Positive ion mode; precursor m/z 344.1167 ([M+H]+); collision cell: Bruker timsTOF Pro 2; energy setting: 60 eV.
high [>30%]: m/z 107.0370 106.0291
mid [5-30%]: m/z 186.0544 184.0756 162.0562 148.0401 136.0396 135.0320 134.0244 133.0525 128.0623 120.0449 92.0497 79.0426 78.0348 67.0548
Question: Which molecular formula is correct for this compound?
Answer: C15H21NO6S
Question: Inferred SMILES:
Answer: C1(C(CS(=O)(=O)Nc2c(O)cccc2C(=O)OC)OCC)CC1
